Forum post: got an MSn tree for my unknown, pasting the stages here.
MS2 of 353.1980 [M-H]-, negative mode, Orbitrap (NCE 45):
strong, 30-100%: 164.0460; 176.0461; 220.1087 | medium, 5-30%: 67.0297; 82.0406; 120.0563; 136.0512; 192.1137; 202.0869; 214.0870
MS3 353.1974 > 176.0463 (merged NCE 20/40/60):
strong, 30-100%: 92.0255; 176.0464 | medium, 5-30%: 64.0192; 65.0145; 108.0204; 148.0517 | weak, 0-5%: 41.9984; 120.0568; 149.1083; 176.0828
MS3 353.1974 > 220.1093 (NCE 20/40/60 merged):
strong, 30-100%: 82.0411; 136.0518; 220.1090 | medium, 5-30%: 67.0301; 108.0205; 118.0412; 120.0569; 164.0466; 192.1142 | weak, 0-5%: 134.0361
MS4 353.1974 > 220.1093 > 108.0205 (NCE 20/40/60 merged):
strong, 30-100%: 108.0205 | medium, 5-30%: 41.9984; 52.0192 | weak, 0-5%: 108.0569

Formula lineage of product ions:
C20H25N4O2- -(C12H19N)-> C8H6N3O2-
C20H25N4O2- -(C9H11N)-> C11H14N3O2- -(C7H12O)-> C4H2N3O-
Q: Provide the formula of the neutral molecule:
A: C20H26N4O2
Q: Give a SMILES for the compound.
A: Cc1cccc(N2CC(C(=O)Nc3ccnn3C(C)(C)C)CC2=O)c1C
